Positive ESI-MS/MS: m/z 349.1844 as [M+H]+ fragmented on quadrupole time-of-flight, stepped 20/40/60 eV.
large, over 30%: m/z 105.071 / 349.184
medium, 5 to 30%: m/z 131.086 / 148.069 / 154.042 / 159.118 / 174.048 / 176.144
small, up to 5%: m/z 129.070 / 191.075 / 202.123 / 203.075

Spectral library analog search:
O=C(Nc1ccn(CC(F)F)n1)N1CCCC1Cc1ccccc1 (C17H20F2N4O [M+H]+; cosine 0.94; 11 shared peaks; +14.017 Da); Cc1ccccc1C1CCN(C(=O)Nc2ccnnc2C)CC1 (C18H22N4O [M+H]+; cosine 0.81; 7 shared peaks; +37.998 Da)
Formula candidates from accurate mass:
C10H24ClF3N8 (+1.9 ppm), C18H22F2N4O (+2.7 ppm), C8H20F4N10O (+3.9 ppm), C20H25FO4 (+9.9 ppm); 42 CHNOPSFCl formulas within 10 ppm
Empirical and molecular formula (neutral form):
C18H22F2N4O
Label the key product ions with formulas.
203.075 C7H9F2N4O+, 202.123 C13H16NO+, 174.048 C6H6F2N3O+, 154.042 C6H5FN3O+, 148.069 C5H8F2N3+
Structure, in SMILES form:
Cc1ccccc1CC1CCCN1C(=O)Nc1ccn(CC(F)F)n1
